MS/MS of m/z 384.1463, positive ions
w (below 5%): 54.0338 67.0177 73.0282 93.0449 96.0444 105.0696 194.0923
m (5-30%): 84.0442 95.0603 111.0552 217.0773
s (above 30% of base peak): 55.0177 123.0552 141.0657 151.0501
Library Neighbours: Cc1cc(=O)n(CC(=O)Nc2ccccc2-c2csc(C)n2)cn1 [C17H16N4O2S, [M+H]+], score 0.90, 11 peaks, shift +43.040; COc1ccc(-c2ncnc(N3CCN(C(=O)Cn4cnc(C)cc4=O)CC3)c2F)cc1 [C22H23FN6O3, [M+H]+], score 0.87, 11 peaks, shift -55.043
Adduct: [M+H]+
Formula: C19H18FN5O3
Precursor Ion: C19H19FN5O3+
Smiles: Cc1cc(=O)n(CC(=O)NCCn2nc(-c3ccc(F)cc3)ccc2=O)cn1
Instrument: Orbitrap ID-X
Collision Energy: NCE 60%
